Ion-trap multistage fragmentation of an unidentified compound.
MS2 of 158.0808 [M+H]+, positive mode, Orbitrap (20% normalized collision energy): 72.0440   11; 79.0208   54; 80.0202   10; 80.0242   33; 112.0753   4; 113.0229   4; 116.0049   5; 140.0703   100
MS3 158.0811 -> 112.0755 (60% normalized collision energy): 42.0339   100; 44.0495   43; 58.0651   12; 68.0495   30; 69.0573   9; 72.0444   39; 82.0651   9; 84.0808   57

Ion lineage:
C7H12NO3+ -(CH2O2)-> C6H10NO+
- Predicted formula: C7H11NO3
- Deduced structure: CN(C)C(=O)C1CC1C(=O)O
